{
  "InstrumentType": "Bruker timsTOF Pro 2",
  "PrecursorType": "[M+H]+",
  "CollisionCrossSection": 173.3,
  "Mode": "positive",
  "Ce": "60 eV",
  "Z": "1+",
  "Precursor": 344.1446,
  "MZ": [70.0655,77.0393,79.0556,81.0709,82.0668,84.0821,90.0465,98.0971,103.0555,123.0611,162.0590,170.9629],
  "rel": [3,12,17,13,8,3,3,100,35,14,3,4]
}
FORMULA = C15H22FN3O3S
GROUPS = sulfonamide, urea, benzene ring, piperidine, aryl fluoride
SMILES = C1CN(C(=O)NCCc2ccccc2F)CCC1CS(N)(=O)=O
